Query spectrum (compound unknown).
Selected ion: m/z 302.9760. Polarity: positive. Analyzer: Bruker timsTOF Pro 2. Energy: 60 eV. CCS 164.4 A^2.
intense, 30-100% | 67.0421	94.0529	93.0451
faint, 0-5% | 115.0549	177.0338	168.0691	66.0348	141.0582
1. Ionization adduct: [M+H]+
2. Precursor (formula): C11H9Cl2N2O2S+
3. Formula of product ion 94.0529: C5H6N2+
4. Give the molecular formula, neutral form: C11H8Cl2N2O2S
5. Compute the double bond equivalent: 8
6. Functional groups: aniline nitrogen; sulfonamide; benzene ring; pyridine; aryl chloride
7. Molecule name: 2,5-dichloro-N-(pyridin-3-yl)benzene-1-sulfonamide
8. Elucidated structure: O=S(=O)(Nc1cccnc1)c1cc(Cl)ccc1Cl
